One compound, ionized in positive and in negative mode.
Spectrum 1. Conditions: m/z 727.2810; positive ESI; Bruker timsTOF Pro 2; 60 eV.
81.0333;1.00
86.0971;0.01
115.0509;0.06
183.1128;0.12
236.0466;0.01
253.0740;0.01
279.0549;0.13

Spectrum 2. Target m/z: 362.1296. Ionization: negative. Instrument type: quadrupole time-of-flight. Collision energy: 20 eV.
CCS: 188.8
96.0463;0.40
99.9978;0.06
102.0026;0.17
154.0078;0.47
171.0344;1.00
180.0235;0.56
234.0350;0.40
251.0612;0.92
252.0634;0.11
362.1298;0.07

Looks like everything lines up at 363.1369 from 727.2810 as [2M+H]+, 363.1369 from 362.1296 as [M-H]- neutral.
Formula	C16H21N5O3S
Fragments	from the [2M+H]+ precursor, 279.0549 C11H11N4O3S+, 183.1128 C9H15N2O2+, 115.0509 C4H7N2O2+, 81.0333 C5H5O+
Name	1-cyclopentyl-3-[2-({4-[(furan-2-yl)methyl]-4H-1,2,4-triazol-3-yl}sulfanyl)propanoyl]urea
Smiles	CC(Sc1nncn1Cc1ccco1)C(=O)NC(=O)NC1CCCC1
